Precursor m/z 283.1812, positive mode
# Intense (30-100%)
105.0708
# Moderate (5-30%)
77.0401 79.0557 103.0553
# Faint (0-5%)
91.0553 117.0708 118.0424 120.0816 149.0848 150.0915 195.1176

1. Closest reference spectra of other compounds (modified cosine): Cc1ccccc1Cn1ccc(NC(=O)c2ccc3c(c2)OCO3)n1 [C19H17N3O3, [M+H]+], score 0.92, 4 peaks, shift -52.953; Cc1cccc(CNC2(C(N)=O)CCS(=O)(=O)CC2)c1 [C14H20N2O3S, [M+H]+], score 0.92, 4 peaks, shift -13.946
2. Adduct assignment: [M+H]+
3. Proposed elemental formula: C18H22N2O
4. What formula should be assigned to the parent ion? C18H23N2O+
5. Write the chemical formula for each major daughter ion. 105.0708 C8H9+, 103.0553 C8H7+, 77.0401 C6H5+
6. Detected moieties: amide; primary amine; benzene ring
7. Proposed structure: C(=O)(C(CN)c1ccccc1)N(C)Cc1ccccc1C
8. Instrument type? Bruker timsTOF Pro 2
9. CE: 40 eV
10. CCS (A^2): 170.3
